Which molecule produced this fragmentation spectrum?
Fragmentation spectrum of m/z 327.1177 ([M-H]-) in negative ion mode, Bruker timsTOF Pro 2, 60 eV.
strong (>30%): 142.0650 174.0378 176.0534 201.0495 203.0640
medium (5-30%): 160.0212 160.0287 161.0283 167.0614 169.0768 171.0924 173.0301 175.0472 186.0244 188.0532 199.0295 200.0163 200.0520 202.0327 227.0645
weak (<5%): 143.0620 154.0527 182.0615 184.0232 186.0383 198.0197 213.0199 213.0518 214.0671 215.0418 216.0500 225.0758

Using [M-H]-, the arithmetic 327.1177 + 1.0073 gives 328.1250 Da for M.
Within 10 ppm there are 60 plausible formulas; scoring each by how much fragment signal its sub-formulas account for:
C9H22FN6O2PS +1.0 ppm, 94%
C18H20N2O2S +1.3 ppm, 96%
C10H16N8O5 +1.9 ppm, 91%
C8H18F2N8O2S +2.5 ppm, 97%
C11H17FN8OS +6.0 ppm, 96%
Tied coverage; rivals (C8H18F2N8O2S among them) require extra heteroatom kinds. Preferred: C18H20N2O2S, +1.3 ppm, RDBE 10.
The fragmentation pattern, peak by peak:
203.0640 C11H11N2S-, loss of C7H8O2
202.0327 C11H8NOS-, loss of C7H11NO
201.0495 C11H9N2S-, loss of C7H10O2
176.0534 C10H10NS-, loss of C8H9NO2
175.0472 C10H9NS-, loss of C8H10NO2
174.0378 C10H8NS-, loss of C8H11NO2
160.0212 C9H6NS-, loss of C9H13NO2
Fragment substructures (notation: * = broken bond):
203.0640 *Nc1nc2c3c(ccc2s1)CCCC3
201.0495 *Nc1nc2c3c(ccc2s1)CCCC3
Final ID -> O=C(Nc1nc2c3c(ccc2s1)CCCC3)C1CC12CCOC2 | C18H20N2O2S
